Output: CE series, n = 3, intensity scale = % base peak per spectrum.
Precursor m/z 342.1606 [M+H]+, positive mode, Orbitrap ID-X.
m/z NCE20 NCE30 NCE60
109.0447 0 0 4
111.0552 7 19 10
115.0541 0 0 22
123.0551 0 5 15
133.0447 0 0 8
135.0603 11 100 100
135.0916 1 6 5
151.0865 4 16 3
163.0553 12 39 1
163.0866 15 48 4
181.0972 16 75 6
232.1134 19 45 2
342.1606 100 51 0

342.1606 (C19H21FN3O2+) dominates at low energy and 135.0603 (C9H8F+) at high energy.
{"fragments": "232.1134 C14H15FNO+; 163.0866 C9H11N2O+; 163.0553 C10H8FO+; 151.0865 C8H11N2O+; 135.0603 C9H8F+; 123.0551 C6H7N2O+; 115.0541 C9H7+; 111.0552 C5H7N2O+", "formula": "C19H20FN3O2", "smiles": "C1C(Cn2nc(C)ccc2=O)CN1C(=O)C1(c2ccc(F)cc2)CC1"}
